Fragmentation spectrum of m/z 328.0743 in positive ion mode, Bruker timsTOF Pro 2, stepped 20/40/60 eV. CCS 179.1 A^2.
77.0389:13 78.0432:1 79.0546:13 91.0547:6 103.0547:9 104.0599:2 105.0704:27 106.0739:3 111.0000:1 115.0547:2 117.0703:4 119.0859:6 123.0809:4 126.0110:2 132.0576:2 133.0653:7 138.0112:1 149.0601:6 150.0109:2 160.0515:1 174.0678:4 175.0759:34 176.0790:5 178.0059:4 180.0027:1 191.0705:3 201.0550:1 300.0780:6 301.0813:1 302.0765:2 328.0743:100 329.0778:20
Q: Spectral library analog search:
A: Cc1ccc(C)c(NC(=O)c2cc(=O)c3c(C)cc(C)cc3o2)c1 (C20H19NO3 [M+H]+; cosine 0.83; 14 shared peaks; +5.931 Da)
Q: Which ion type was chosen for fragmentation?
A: [M+H]+
Q: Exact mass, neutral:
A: 327.0662
Q: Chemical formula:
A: C18H14ClNO3
Q: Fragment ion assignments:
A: 300.0780 C17H15ClNO2+; 175.0759 C11H11O2+; 133.0653 C9H9O+; 117.0703 C9H9+; 79.0546 C6H7+; 77.0389 C6H5+
Q: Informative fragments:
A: 77.0389 = phenyl
Q: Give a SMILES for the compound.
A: Cc1ccc2c(=O)cc(C(=O)Nc3ccc(Cl)cc3)oc2c1C
